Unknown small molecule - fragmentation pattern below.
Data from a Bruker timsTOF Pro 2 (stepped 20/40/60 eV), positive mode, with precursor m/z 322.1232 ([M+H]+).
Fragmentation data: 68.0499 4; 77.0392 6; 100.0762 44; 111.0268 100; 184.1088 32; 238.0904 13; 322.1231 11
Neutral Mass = 321.1147
Formula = C15H19N3O3S
Name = 1-[(2R,4R)-4-methoxy-2-(3-methyl-1,2,4-oxadiazol-5-yl)pyrrolidin-1-yl]-2-(thiophen-3-yl)propan-1-one
Smiles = COC1CC(c2nc(C)no2)N(C(=O)C(C)c2ccsc2)C1
